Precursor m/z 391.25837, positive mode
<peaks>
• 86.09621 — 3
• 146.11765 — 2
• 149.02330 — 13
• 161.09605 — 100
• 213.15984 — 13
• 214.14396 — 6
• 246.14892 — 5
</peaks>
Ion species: [M+H]+. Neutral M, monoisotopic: 390.2519. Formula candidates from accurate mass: C17H35ClN6O2 (+0.2 ppm), C22H34N2O4 (-2.0 ppm), C15H31FN8O3 (+2.0 ppm), C21H37F2O2P (+3.0 ppm), C20H33F3N2O2 (+4.3 ppm); 17 CHNOPSFCl formulas within 5 ppm. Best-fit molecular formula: C22H34N2O4. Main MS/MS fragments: 246.14892 C15H20NO2+, 214.14396 C11H20NO3+, 213.15984 C11H21N2O2+, 161.09605 C11H13O+, 86.09621 C5H12N+. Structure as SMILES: COC(=O)C(CC(C)C)NC(=O)CCCNC(=O)c1ccc(C(C)(C)C)cc1. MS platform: Orbitrap ID-X. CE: NCE 30%.
